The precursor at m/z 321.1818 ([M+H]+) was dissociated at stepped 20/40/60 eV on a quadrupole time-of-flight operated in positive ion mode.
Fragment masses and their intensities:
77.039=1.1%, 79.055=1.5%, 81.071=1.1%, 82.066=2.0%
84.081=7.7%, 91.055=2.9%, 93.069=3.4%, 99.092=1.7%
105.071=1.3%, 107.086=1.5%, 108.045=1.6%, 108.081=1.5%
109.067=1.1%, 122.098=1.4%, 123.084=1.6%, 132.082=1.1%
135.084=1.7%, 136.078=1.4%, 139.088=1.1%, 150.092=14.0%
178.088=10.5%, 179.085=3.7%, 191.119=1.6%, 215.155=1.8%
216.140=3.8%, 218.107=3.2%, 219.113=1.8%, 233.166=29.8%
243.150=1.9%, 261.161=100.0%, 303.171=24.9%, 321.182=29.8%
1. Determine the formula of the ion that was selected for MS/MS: C17H25N2O4+
2. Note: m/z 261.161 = C15H21N2O2+
3. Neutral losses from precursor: H2O (water) to 303.171; C2H4O2 (acetic acid) to 261.161
4. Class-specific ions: 84.081 = tetrahydropyridinium (piperidine type)
5. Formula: C17H24N2O4
6. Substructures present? carboxylic acid, amide, piperidine
7. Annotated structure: CC1(C)CCc2onc(C(=O)N3CCCCC3CC(=O)O)c2C1
